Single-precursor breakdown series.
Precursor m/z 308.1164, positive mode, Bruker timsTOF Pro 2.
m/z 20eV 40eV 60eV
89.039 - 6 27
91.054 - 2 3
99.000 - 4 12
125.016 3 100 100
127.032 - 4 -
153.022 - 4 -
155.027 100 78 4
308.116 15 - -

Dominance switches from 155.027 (C8H8ClO+) to 125.016 (C7H6Cl+) across the collision energy range.
Give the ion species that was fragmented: [M+H]+
Formula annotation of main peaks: 155.027 C8H8ClO+, 125.016 C7H6Cl+, 99.000 C5H4Cl+, 89.039 C7H5+
What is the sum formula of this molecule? C15H18ClN3O2
Top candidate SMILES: COc1cc(Cl)ccc1CN1CCC(c2nc(C)no2)C1
